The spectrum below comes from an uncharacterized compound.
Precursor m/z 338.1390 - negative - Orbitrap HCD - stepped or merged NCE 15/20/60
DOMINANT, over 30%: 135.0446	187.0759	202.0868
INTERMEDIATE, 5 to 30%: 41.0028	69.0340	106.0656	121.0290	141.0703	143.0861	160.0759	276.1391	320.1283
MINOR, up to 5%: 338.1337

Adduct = [M-H]-
Fragments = 202.0868 C12H12NO2-; 187.0759 C12H11O2-; 135.0446 C8H7O2-
Formula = C20H21NO4
Smiles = Cc1ccc(NC(=O)CCCC(=O)OCC(=O)c2ccccc2)cc1
